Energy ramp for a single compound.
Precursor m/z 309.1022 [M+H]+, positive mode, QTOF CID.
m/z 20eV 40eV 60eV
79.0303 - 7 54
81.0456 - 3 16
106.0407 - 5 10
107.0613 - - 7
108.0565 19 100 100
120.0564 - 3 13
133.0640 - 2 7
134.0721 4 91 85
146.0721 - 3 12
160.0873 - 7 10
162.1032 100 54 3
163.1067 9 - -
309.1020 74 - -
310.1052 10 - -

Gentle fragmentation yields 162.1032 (C9H12N3+) as the main ion, while stronger fragmentation makes 108.0565 (C5H6N3+) the main ion.
{"fragments": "162.1032 C9H12N3+, 160.0873 C9H10N3+, 146.0721 C8H8N3+, 134.0721 C7H8N3+, 120.0564 C6H6N3+, 108.0565 C5H6N3+, 81.0456 C4H5N2+, 79.0303 C4H3N2+", "formula": "C13H16N4O3S", "smiles": "O=S(=O)(NC1CCN(c2ncccn2)CC1)c1ccco1"}
